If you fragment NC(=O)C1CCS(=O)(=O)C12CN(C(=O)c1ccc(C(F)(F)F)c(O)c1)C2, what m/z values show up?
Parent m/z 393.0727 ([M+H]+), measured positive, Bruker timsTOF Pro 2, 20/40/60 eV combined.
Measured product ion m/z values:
#mz	I(rel) (%)
108.045	61
122.061	42
123.068	40
161.022	28
170.027	48
188.038	86
189.017	100
393.073	42
